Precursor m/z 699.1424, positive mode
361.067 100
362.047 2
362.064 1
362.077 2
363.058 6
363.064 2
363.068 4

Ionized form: [2M+Na]+. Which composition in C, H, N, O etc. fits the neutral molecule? C15H18N2O3S2. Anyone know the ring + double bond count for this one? 8. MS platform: Bruker timsTOF Pro 2. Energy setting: 60 eV. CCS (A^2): 262.4.
